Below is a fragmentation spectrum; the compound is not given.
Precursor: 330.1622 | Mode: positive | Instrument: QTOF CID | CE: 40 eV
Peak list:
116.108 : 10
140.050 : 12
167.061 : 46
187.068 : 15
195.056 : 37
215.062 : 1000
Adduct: [M+H]+
Formula: C18H20FN3O2
Smiles: CC1CN(C(=O)c2cccnc2Nc2ccccc2F)CC(C)O1
